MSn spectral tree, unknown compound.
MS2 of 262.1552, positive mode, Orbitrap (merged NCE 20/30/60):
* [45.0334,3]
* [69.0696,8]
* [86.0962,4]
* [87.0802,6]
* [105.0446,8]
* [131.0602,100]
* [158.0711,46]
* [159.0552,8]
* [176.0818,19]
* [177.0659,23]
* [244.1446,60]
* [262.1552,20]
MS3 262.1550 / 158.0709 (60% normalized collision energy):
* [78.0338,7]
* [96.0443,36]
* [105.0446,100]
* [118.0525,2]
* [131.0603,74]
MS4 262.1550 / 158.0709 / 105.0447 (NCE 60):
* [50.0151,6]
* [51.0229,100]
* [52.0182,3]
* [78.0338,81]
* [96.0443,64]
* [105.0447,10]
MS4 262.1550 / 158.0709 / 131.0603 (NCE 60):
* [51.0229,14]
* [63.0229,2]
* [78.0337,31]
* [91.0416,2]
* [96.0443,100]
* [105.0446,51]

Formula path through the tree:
C14H20N3O2+, minus C5H12O2 gives C9H8N3+, minus C3H3N gives C6H5N2+
C14H20N3O2+, minus C5H12O2 gives C9H8N3+, minus CHN gives C8H7N2+
Q: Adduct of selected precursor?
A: [M+H]+
Q: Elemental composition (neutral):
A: C14H19N3O2
Q: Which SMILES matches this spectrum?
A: CC(O)C(C)(C)NC(=O)Cc1cn2ccccc2n1
